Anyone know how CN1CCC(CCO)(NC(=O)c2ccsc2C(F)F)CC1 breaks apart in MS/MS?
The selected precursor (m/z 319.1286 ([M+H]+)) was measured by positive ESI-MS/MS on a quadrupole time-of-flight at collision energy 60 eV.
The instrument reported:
```
77.0394|583
79.0559|562
81.0708|467 C6H9+
96.0816|409 C6H10N+
110.0067|498
132.9926|685 C5H3F2S+
138.0018|999
160.9882|881 C6H3F2OS+
```
